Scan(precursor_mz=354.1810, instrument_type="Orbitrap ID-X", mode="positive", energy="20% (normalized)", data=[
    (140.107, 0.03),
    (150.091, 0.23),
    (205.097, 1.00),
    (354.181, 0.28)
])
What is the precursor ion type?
[M+H]+
Formula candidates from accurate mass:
C20H23N3O3 (-0.6 ppm), C17H27ClF3NO (+1.1 ppm), C13H29ClN5O2P (-2.9 ppm); 21 CHNOPSFCl formulas within 5 ppm
Molecular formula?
C20H23N3O3
What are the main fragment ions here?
205.097 C11H13N2O2+; 150.091 C9H12NO+
What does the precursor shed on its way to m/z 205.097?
C9H11NO
What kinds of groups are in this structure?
amide, lactam, methoxy, benzene ring, pyridine
Propose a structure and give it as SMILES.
COc1ccc(C)cc1N1CC(C(=O)NCc2cccc(C)n2)CC1=O
